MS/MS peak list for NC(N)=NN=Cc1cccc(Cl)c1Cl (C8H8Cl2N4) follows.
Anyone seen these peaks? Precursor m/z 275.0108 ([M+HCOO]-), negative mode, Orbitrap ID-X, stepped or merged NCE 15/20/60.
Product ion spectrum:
44.9978 -> 100
229.0047 -> 48 C8H7Cl2N4-
